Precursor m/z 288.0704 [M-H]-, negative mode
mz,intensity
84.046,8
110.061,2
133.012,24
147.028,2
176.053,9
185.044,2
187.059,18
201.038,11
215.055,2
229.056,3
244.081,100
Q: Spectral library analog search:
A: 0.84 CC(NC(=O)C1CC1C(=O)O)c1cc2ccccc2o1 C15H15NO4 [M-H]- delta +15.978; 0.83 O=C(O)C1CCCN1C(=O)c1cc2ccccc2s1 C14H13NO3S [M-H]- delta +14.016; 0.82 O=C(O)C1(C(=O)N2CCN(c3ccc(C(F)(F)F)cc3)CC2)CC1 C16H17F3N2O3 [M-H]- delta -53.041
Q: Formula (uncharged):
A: C15H15NO3S
Q: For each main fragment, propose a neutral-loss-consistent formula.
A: 244.081 C14H14NOS-, 201.038 C12H9OS-, 133.012 C8H5S-
Q: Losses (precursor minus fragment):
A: CO2 (carbon dioxide) to 244.081
Q: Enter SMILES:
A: CN(Cc1csc2ccccc12)C(=O)C1(C(=O)O)CC1
Q: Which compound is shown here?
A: 1-{[(1-benzothiophen-3-yl)methyl](methyl)carbamoyl}cyclopropane-1-carboxylic acid
Q: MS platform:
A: Bruker timsTOF Pro 2
Q: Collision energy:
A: 20 eV
Q: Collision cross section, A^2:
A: 170.4
